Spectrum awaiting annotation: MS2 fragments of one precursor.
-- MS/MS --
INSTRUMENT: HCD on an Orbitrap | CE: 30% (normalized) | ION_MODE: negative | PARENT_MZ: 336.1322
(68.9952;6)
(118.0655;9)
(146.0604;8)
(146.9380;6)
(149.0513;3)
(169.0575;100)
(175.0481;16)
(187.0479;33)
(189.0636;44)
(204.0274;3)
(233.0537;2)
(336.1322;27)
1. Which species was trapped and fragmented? [M-H]-
2. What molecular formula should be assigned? C17H18F3N3O
3. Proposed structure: CC(NC(=O)Cn1nc(C(F)(F)F)cc1C1CC1)c1ccccc1
